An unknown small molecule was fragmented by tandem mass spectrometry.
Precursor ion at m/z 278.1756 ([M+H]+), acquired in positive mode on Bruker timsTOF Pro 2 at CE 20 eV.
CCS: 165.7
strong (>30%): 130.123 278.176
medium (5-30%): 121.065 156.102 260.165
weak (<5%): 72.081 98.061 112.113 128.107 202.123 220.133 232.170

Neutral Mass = 277.1678
Precursor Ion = C16H24NO3+
Fragments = 260.165 C16H22NO2+; 156.102 C8H14NO2+; 130.123 C7H16NO+
Neutral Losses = H2O (water) to 260.165
Formula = C16H23NO3
Rdbe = 6
Groups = amide, alcohol, benzene ring, morpholine
Smiles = CC1COC(C)(C)CN1C(=O)C(O)Cc1ccccc1
